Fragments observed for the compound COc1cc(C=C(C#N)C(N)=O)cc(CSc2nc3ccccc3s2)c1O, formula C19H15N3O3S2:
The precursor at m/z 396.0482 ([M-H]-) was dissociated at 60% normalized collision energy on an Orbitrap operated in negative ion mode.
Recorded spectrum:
strong, >30%: 165.979 [C7H4NS2-]
medium, 5-30%: 134.007 [C7H4NS-]
weak, <5%: 57.975,102.035
